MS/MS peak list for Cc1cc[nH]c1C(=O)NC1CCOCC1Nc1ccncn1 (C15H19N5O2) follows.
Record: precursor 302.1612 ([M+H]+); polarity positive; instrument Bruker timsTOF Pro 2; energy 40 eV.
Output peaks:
83.050;9 "C5H7O+"
96.057;24 "C4H6N3+"
100.076;8 "C5H10NO+"
108.051;35
122.072;6 "C6H8N3+"
148.088;8 "C8H10N3+"
150.067;11 "C7H8N3O+"
151.088;6 "C8H11N2O+"
160.088;4 "C9H10N3+"
168.114;7 "C8H14N3O+"
178.098;55 "C9H12N3O+"
195.125;100 "C9H15N4O+"
221.104;18 "C10H13N4O2+"
CCS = 174.8
